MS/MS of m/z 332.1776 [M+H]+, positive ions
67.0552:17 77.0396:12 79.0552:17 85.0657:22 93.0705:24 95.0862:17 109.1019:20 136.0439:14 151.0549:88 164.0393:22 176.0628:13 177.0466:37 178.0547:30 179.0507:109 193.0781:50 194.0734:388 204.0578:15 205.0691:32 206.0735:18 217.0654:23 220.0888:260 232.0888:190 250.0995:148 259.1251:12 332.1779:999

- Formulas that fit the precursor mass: C18H22FN3O2 (+2.2 ppm), C18H25N3OS (-4.6 ppm), C12H24F3N3O4 (-4.7 ppm), C11H27F2N5S2 (+8.2 ppm), C9H26ClN7O4 (-9.5 ppm); 36 CHNOPSFCl formulas within 10 ppm
- Empirical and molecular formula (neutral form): C18H22FN3O2
- Output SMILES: COc1ccc2c(NC3CCOC4(CCCC4)C3)ncnc2c1F
- Instrument: Bruker timsTOF Pro 2
- CE: 20/40/60 eV combined
- Collision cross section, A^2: 181.4
